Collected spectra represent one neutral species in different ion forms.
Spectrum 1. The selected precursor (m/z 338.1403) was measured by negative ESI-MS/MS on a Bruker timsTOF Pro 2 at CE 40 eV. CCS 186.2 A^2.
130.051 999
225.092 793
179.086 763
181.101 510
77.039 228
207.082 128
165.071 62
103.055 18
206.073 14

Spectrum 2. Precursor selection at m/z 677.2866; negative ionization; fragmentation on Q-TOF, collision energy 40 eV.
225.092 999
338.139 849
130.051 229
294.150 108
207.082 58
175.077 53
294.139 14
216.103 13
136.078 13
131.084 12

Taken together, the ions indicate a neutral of 339.1476 from 338.1403 as [M-H]-, 339.1469 from 677.2866 as [2M-H]-.
Formula: C20H21NO4
Fragments: from the [2M-H]- precursor, 338.139 C20H20NO4-, 294.150 C19H20NO2-, 207.082 C15H11O-, 175.077 C11H11O2-, 130.051 C5H8NO3-
Smiles: O=C(O)C1COCCN1C(=O)CC(c1ccccc1)c1ccccc1
Name: 4-(3,3-diphenylpropanoyl)morpholine-3-carboxylic acid
